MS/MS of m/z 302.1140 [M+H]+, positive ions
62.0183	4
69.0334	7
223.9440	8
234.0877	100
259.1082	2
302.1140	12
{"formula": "C15H15N3O4", "fragments": "234.0877 C11H12N3O3+; 69.0334 C4H5O+", "smiles": "O=C(Nc1nnc(Cc2ccc3c(c2)OCCO3)o1)C1CC1", "instrument": "Orbitrap ID-X", "collision_energy": "NCE 20"}
